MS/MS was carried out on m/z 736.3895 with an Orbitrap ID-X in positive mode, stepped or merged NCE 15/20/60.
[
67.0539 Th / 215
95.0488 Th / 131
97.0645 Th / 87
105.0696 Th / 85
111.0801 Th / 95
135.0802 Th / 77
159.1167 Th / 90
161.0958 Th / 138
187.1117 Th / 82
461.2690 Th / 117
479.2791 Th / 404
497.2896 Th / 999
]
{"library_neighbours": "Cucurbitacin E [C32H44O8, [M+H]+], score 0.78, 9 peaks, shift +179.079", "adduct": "[M+NH4]+", "neutral_mass": "718.3564", "formula": "C38H54O13", "class": "Steroidal glycosides", "smiles": "CC(=O)OC(C)(C)C=CC(=O)C(C)(O)C1C(O)CC2(C)C3CC=C4C(C=C(OC5OC(CO)C(O)C(O)C5O)C(=O)C4(C)C)C3(C)C(=O)CC12C"}
